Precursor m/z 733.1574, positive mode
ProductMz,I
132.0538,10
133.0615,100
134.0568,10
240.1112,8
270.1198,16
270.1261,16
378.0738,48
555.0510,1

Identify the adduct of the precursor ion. [2M+Na]+. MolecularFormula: C14H17N3O6S. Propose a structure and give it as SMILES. COc1cc(S(=O)(=O)N(C)c2ccn(C)n2)cc(C(=O)O)c1OC. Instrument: Bruker timsTOF Pro 2. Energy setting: 60 eV. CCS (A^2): 251.3.
